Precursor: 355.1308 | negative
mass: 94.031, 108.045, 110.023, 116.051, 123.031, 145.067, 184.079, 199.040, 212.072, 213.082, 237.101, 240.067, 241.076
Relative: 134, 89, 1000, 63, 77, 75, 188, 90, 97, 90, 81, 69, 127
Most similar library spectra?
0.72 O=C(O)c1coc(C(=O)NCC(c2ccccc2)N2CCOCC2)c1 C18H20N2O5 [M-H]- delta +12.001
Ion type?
[M-H]-
Molecular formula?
C19H20N2O5
Assigned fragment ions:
213.082 C13H11NO2-; 212.072 C13H10NO2-; 184.079 C12H10NO-; 108.045 C6H6NO-; 94.031 C5H4NO-
What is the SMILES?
O=C(O)c1coc(C(=O)NC(Cc2ccccc2)C(=O)N2CCCC2)c1
Instrument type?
Bruker timsTOF Pro 2
Collision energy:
40 eV
Collision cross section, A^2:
209.9
